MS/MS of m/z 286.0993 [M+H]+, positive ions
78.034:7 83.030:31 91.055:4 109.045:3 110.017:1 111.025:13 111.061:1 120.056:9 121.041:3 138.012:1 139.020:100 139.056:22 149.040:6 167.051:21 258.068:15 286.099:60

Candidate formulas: C15H12FN3O2 (+2.3 ppm), C8H20N3O4PS (+2.8 ppm), C10H18F2NO4P (-7.5 ppm), C11H18ClF2NO3 (-8.1 ppm), C8H17F2N5S2 (+9.4 ppm); 29 CHNOPSFCl formulas within 10 ppm
Neutral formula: C15H12FN3O2
Assign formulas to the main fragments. 258.068 C13H9FN3O2+, 139.056 C8H8FO+, 120.056 C6H6N3+, 111.025 C6H4FO+, 83.030 C5H4F+
Structure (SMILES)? c1ccnc(-c2noc(-c3cccc(F)c3OCC)n2)c1
Assigned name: 2-[5-(2-ethoxy-3-fluorophenyl)-1,2,4-oxadiazol-3-yl]pyridine
MS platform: Bruker timsTOF Pro 2
Collision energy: 20/40/60 eV combined
